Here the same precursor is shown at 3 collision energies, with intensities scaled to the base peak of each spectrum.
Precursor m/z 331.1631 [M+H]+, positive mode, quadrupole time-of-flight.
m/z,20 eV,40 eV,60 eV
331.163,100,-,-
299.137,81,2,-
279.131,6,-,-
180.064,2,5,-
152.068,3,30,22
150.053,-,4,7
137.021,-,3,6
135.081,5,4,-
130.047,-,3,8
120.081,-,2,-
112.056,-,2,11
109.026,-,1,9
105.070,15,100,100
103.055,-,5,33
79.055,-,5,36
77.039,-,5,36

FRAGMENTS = 299.137 C15H18F3N2O+; 152.068 C6H9F3N+; 103.055 C8H7+; 77.039 C6H5+
FORMULA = C16H21F3N2O2
SMILES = COCc1cccc(CNC(=O)C2CN(C)CC2C(F)(F)F)c1
